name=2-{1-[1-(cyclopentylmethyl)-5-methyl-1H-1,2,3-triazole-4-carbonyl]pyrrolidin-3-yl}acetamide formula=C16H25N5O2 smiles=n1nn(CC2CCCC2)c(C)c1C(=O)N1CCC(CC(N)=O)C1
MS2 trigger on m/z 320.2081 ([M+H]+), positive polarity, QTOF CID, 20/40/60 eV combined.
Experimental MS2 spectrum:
Abundant, 30-100%: [166.123; 320.208 [C16H26N5O2+]]
Less abundant, 5-30%: [83.087 [C6H11+]; 84.045 [C4H6NO+]; 112.077 [C6H10NO+]; 155.082 [C7H11N2O2+]; 164.108; 182.119; 183.114; 192.114 [C10H14N3O+]; 264.208; 292.202; 303.183 [C16H23N4O2+]]
Low abundance, 0-5%: [141.103; 148.113; 210.125]
